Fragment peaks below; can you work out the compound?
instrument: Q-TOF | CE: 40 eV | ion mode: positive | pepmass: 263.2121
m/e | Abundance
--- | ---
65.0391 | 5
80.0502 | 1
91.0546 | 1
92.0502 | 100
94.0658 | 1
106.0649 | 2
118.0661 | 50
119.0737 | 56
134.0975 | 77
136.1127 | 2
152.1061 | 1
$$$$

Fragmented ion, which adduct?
[M+H]+
What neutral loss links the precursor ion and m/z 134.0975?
C7H15NO
Give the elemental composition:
C16H26N2O
Any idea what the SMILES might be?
CCCC(NCC1(O)CCCC1C)c1cccnc1
Compound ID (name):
2-methyl-1-({[1-(pyridin-3-yl)butyl]amino}methyl)cyclopentan-1-ol
